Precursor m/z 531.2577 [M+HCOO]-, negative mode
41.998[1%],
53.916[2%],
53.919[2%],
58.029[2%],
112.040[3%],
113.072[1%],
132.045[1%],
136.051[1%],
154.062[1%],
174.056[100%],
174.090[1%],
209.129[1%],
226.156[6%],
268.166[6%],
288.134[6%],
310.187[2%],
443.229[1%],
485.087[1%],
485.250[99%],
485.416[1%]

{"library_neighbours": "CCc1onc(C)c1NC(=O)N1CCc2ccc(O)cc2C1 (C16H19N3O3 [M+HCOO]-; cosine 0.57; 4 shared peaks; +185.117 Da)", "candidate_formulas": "C30H32F2N4 (0.0 ppm), C24H34N6O5 (+0.9 ppm), C27H41F3S2 (-1.4 ppm), C24H42N2O4S2 (+1.8 ppm), C19H35ClN10O3 (+2.6 ppm); 78 CHNOPSFCl formulas within 5 ppm", "formula": "C24H34N6O5", "fragments": "485.250 C24H33N6O5-; 268.166 C13H22N3O3-; 174.056 C10H8NO2-", "groups": "amide; guanidine; benzene ring", "smiles": "CC(=O)NC(CC(C)C)C(=O)NC(CCCN=C(N)N)C(=O)Nc1ccc2c(C)cc(=O)oc2c1", "name": "Ac-Leu-Arg-AMC", "instrument": "Orbitrap ID-X, MSn scans merged into one pseudo-MS2", "collision_energy": "stepped or merged NCE 15/20/40/60"}
